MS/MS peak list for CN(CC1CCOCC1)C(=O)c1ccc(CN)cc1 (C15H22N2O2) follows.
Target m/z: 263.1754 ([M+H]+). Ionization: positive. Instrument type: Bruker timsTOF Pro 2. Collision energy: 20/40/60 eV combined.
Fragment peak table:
abundant, >30% at m/z 89.040,134.061.
less abundant, 5-30% at m/z 77.040,86.097,91.056,98.060,105.035,106.066,116.050,148.086,263.176.
low abundance, <5% at m/z 79.043,107.062,218.156.
CCS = 168.0
